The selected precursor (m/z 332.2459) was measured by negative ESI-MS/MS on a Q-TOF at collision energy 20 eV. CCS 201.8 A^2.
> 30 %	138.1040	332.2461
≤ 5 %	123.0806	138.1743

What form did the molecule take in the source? [M-H]-
Molecular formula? C18H31N5O
Assigned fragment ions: 138.1040 C7H12N3-
Any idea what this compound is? 1-[1-(cyclopentylmethyl)pyrrolidin-3-yl]-3-(1-methyl-3-propyl-1H-pyrazol-5-yl)urea
Identify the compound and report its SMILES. CCCc1cc(NC(=O)NC2CCN(CC3CCCC3)C2)n(C)n1
